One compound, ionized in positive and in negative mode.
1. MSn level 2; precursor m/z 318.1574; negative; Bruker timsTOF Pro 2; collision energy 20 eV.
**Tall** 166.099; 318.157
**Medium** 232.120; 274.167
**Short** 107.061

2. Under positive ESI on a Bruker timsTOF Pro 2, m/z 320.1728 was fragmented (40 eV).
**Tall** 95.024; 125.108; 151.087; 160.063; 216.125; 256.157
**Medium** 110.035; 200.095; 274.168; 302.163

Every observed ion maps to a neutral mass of 319.1647 from 318.1574 as [M-H]-, 319.1655 from 320.1728 as [M+H]+.
formula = C15H21N5O3
fragments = from the [M+H]+ precursor, 256.157 C14H18N5+; 216.125 C11H14N5+; 151.087 C8H11N2O+; 125.108 C7H13N2+; 95.024 C4H3N2O+
name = 2-methyl-2-{3-[1-(2-methylpropyl)-1H-pyrazole-4-amido]-1H-pyrazol-1-yl}propanoic acid
smiles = CC(C)Cn1cc(C(=O)Nc2ccn(C(C)(C)C(=O)O)n2)cn1
